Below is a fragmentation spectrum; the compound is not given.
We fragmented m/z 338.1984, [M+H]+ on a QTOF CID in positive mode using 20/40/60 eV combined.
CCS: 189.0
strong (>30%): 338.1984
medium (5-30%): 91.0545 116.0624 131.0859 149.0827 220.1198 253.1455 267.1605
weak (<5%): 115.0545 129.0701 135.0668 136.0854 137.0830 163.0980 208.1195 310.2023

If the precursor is [M+H]+, then M = 338.1984 - 1.0073 = 337.1911 Da.
Neutral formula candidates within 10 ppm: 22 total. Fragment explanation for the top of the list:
C16H24FN5O2 -0.8 ppm, 66%
C19H23N5O +2.6 ppm, 91%
C16H27N5OS -7.4 ppm, 66%
Of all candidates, C19H23N5O explains the product ions best (+2.6 ppm, RDBE 11).
Peak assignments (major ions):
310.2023 C18H24N5+, loss of carbon monoxide (CO)
267.1605 C16H19N4+, loss of C3H5NO
253.1455 C15H17N4+, loss of C4H7NO
220.1198 C10H14N5O+, loss of C9H10
149.0827 C7H9N4+, loss of C12H15NO
131.0859 C10H11+, loss of C9H13N5O
129.0701 C10H9+, loss of C9H15N5O
116.0624 C9H8+, loss of C10H16N5O
91.0545 C7H7+, loss of C12H17N5O; benzyl/tropylium
Cleavage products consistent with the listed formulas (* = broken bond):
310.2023 *CN(CCN(*)C)c1cc(N2CCc3ccccc3C2C)ncn1
220.1198 *CN(*)c1cc(N2CCN(C)C(=O)C2)ncn1
131.0859 *CCc1ccccc1C(*)C
129.0701 *CCc1ccccc1C(*)C
Annotation: CC1c2ccccc2CCN1c1cc(N2CCN(C)C(=O)C2)ncn1, C19H23N5O
